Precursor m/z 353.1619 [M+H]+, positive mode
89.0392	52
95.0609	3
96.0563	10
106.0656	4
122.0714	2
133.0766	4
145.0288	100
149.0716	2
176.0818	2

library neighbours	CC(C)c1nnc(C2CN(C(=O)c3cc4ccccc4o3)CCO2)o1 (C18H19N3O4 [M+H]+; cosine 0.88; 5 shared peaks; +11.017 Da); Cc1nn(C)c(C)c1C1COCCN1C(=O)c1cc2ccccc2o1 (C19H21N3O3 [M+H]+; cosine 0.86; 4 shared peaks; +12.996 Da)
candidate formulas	C14H23F3N4OS (+0.4 ppm), C19H20N4O3 (+3.1 ppm), C16H24ClF3N2O (+4.8 ppm), C15H24F3N2O2P (+5.3 ppm), C14H20F4N4O2 (+6.8 ppm); 56 CHNOPSFCl formulas within 10 ppm
formula	C19H20N4O3
fragments	145.0288 C9H5O2+; 96.0563 C4H6N3+; 89.0392 C7H5+
smiles	CC(=O)Nc1c[nH]nc1C1CCCN(C(=O)c2cc3ccccc3o2)C1
name	N-{3-[1-(1-benzofuran-2-carbonyl)piperidin-3-yl]-1H-pyrazol-4-yl}acetamide
instrument	Bruker timsTOF Pro 2
collision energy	60 eV
ccs	184.1
